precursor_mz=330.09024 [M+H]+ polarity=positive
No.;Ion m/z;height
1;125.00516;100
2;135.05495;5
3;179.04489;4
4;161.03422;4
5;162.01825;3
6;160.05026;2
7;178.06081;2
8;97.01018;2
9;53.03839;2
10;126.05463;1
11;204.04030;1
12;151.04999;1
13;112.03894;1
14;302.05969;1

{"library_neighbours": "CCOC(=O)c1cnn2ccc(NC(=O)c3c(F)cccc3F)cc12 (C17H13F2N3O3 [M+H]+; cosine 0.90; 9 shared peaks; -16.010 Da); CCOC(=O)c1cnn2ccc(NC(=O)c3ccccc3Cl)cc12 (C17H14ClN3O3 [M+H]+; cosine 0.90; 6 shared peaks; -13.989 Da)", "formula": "C16H15N3O3S", "fragments": "161.03422 C8H5N2O2+, 135.05495 C7H7N2O+, 125.00516 C6H5OS+", "groups": "ester; amide; pyridine; thiophene; pyrazole", "smiles": "CCOC(=O)c1cnn2ccc(NC(=O)c3cc(C)cs3)cc12", "instrument": "Orbitrap ID-X", "collision_energy": "NCE 60%"}
